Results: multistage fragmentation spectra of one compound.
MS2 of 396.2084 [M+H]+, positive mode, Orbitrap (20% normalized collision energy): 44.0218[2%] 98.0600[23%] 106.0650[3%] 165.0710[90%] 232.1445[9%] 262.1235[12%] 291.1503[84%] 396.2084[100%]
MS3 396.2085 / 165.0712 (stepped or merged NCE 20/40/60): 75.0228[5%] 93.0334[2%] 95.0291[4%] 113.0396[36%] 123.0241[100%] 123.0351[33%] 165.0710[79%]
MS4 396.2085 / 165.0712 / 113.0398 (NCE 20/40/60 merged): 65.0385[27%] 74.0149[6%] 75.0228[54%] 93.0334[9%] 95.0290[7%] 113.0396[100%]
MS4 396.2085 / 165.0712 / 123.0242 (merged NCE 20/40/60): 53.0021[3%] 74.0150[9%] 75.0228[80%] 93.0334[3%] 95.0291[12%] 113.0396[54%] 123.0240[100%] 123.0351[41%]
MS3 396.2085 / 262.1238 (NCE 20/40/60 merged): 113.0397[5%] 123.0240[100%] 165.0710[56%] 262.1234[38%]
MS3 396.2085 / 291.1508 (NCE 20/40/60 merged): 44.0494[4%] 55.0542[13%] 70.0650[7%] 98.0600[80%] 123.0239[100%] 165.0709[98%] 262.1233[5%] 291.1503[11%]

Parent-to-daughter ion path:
C23H27FN3O2+, minus C13H17N3O gives C10H10FO+, minus C4H4 gives C6H6FO+
C23H27FN3O2+, minus C13H17N3O gives C10H10FO+, minus C3H6 gives C7H4FO+
C23H27FN3O2+, minus C8H10N2 gives C15H17FNO2+
C23H27FN3O2+, minus C7H7N gives C16H20FN2O2+
Molecular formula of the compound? C23H26FN3O2. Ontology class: Organooxygen compounds / Carbonyl compounds. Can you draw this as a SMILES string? O=C(CCCN1CCC2(CC1)C(=O)NCN2c1ccccc1)c1ccc(F)cc1. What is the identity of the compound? spiperone.
